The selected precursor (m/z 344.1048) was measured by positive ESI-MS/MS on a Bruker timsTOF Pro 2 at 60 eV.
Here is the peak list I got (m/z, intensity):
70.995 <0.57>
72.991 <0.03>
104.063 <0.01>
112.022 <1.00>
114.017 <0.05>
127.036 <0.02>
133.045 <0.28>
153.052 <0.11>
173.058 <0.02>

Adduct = [M+H]+
Formula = C15H16F3N3OS
Name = 3-[(2-methyl-1,3-thiazol-4-yl)methyl]-1-{1-[2-(trifluoromethyl)phenyl]ethyl}urea
Smiles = Cc1nc(CNC(=O)NC(C)c2ccccc2C(F)(F)F)cs1
